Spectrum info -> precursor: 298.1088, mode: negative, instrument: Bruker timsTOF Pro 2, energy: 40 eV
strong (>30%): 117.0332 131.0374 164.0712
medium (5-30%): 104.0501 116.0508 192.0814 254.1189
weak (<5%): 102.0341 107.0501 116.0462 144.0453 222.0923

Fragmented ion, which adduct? [M-H]-
What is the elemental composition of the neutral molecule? C17H17NO4
Identity: 4-{[(2R)-2-methoxy-2-phenylacetamido]methyl}benzoic acid
Please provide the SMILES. COC(C(=O)NCc1ccc(C(=O)O)cc1)c1ccccc1
